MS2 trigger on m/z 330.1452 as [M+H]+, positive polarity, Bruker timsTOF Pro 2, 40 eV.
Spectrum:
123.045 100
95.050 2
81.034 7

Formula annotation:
C17H19N3O4
Give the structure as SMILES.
Cc1cc(C(=O)N2CCN(C(=O)c3ncccc3O)CC2)c(C)o1
